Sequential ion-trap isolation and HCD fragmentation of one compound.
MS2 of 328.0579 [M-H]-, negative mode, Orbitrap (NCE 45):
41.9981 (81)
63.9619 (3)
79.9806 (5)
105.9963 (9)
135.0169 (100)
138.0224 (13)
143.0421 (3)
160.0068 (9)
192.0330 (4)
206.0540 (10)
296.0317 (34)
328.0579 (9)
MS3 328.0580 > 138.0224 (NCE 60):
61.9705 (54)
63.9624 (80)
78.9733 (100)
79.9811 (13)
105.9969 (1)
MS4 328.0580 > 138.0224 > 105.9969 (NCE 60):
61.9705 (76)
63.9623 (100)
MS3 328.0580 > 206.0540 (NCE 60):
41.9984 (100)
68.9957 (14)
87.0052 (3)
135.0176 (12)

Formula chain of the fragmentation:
C10H13F3N3O4S- -(C7H5F3N2O)-> C3H8NO3S- -(CH4O)-> C2H4NO2S-
FORMULA: C10H14F3N3O4S
SMILES: c1cn(C(C)C(=O)NS(=O)(=O)CCOC)nc1C(F)(F)F
